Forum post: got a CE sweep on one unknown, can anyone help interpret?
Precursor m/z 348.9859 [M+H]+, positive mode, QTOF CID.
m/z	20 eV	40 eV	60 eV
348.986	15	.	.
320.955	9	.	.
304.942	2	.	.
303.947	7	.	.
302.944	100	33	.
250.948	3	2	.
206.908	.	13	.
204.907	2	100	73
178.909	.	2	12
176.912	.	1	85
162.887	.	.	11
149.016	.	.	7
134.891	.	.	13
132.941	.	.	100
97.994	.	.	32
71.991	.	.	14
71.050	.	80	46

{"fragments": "302.944 C9H8BrN2O3S+, 204.907 C4H2BrN2OS+, 176.912 C3H2BrN2S+, 71.050 C4H7O+", "formula": "C11H13BrN2O4S", "smiles": "CCOC(=O)c1nc(NC(=O)C2CCCO2)sc1Br"}
